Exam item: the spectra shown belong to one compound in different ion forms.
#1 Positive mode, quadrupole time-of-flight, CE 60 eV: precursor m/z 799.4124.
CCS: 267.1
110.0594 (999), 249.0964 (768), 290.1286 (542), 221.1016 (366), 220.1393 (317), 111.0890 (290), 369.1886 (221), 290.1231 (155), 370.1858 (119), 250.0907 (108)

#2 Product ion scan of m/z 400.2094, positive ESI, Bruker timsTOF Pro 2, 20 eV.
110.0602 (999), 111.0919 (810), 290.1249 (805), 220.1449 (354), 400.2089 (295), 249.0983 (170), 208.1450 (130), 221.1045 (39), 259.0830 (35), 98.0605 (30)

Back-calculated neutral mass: 399.2026 from 799.4124 as [2M+H]+, 399.2021 from 400.2094 as [M+H]+.
1. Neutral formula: C19H25N7O3
2. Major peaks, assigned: from the [M+H]+ precursor, 290.1249 C13H16N5O3+, 249.0983 C11H13N4O3+, 220.1449 C12H18N3O+, 111.0919 C6H11N2+, 110.0602 C6H8NO+
3. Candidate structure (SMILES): N#Cc1c(NCC2CC(=O)N(C)C2c2c(C)nn(C)c2C)n(C)c(=O)n(C)c1=O
